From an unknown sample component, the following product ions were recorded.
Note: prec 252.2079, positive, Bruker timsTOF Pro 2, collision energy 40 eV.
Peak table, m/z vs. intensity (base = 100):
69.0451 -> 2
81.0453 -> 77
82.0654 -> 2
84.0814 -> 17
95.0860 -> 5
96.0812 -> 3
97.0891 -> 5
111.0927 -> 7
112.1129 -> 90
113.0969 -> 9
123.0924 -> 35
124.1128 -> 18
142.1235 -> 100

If [M+H]+ is correct, the neutral compound is 252.2079 - 1.0073 = 251.2006 Da.
3 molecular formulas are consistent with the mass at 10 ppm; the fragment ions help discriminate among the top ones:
C11H26FN3O2 -1.1 ppm, 0%
C14H25N3O +3.4 ppm, 100%
C7H22FN9 +9.6 ppm, 30%
C7H22FN9 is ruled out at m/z 142.1235, a fragment that C14H25N3O explains as C8H16NO+.
Of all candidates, C14H25N3O explains the product ions best (+3.4 ppm, RDBE 4).
Annotated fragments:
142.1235 C8H16NO+, loss of C6H10N2
124.1128 C8H14N+, loss of C6H12N2O
123.0924 C7H11N2+, loss of C7H15NO
112.1129 C7H14N+, loss of C7H12N2O
81.0453 C4H5N2+, loss of C10H21NO
Substructures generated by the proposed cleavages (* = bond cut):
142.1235 *CN1CCCC1C(C)(C)O
124.1128 *CN1CCCC1C(*)(C)C
123.0924 *Cc1nccn1C(C)C
112.1129 *N1CCCC1C(*)(C)C
Verdict: CC(C)n1ccnc1CN1CCCC1C(C)(C)O (formula C14H25N3O).
